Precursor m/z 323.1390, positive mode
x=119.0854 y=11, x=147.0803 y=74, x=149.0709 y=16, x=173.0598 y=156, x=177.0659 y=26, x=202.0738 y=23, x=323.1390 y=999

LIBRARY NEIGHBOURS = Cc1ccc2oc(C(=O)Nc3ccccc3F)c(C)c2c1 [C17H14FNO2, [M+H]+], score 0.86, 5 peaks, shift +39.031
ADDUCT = [M+H]+
FORMULA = C19H18N2O3
FRAGMENTS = 173.0598 C11H9O2+; 147.0803 C10H11O+
SMILES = CC(=O)Nc1ccc(NC(=O)c2oc3ccc(C)cc3c2C)cc1
INSTRUMENT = Orbitrap ID-X
COLLISION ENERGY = NCE 20
